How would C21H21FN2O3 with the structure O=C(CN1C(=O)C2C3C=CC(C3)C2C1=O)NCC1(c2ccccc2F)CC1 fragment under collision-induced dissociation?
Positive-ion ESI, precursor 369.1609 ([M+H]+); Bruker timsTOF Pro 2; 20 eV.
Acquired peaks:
strong (>30%): 149.077 [C10H10F+] 155.046 [C6H7N2O3+] 303.114 [C16H16FN2O3+] 369.162 [C21H22FN2O3+]
medium (5-30%): 166.104 [C10H13FN+] 176.072 204.066 [C11H10NO3+] 221.093 [C11H13N2O3+]
weak (<5%): 110.024 138.020 [C6H4NO3+]
Collision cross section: 185.1
